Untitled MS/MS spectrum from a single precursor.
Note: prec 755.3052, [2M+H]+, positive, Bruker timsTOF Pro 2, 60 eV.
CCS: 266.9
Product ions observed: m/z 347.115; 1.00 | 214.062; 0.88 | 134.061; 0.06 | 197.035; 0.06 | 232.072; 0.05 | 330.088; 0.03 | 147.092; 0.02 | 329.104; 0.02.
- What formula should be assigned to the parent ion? C40H39N10O6+
- Fragment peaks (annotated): 347.115 C19H15N4O3+; 214.062 C11H8N3O2+; 197.035 C11H5N2O2+; 134.061 C8H8NO+
- Molecular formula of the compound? C20H19N5O3
- Can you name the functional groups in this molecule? amide; benzene ring; pyrazole
- Canonical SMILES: C(=O)(NC)c1ccc(C)c(NC(=O)c2cc(C(N)=O)n(-c3ccccc3)n2)c1
